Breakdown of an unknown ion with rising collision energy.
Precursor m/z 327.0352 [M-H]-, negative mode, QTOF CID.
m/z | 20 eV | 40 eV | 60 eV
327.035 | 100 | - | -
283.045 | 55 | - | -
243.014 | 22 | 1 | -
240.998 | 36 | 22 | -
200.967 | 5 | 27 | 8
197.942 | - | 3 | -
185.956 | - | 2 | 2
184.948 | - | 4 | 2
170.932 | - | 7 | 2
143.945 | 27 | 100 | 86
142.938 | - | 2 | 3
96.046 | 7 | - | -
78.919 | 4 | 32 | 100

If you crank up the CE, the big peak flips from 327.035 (C13H16BrN2O3-) to 78.919 (Br-).
{"fragments": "283.045 C12H16BrN2O-, 243.014 C9H12BrN2O-, 240.998 C9H10BrN2O-, 200.967 C6H6BrN2O-, 143.945 C4H3BrN-, 78.919 Br-", "formula": "C13H17BrN2O3", "smiles": "CC(C)n1cc(Br)cc1C(=O)N(CC(=O)O)C1CC1", "name": "2-{1-[4-bromo-1-(propan-2-yl)-1H-pyrrol-2-yl]-N-cyclopropylformamido}acetic acid"}
